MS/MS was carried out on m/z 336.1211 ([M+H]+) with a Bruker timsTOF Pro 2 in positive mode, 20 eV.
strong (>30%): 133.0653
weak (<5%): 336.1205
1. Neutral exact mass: 335.1133
2. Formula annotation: C18H16F3NO2
3. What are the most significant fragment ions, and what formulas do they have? 133.0653 C9H9O+
4. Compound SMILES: O=C(CC1OCCc2ccccc21)Nc1ccccc1C(F)(F)F
5. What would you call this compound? 2-(3,4-dihydro-1H-2-benzopyran-1-yl)-N-[2-(trifluoromethyl)phenyl]acetamide
